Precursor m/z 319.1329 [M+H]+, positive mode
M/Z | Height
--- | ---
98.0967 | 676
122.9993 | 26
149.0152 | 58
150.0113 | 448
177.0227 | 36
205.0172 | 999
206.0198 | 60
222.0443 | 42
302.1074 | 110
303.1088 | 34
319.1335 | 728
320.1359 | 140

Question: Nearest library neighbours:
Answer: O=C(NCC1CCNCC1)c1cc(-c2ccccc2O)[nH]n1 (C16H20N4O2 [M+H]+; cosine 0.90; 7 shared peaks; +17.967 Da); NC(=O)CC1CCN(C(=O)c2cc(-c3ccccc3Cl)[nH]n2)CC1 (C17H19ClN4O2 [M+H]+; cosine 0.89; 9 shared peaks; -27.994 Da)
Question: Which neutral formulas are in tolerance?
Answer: C16H19ClN4O (+2.8 ppm), C16H27ClS2 (+4.3 ppm), C11H19ClF4N4 (+6.9 ppm); 55 CHNOPSFCl formulas within 10 ppm
Question: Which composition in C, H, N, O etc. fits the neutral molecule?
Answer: C16H19ClN4O
Question: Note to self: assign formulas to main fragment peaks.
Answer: 302.1074 C16H17ClN3O+, 205.0172 C10H6ClN2O+, 98.0967 C6H12N+
Question: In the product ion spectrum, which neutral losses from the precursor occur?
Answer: H3N (ammonia) to 302.1074
Question: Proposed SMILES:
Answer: CC1CC(N)CCN1C(=O)c1cc(-c2ccc(Cl)cc2)n[nH]1
Question: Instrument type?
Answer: Bruker timsTOF Pro 2
Question: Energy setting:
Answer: 20/40/60 eV combined
Question: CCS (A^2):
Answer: 180.0
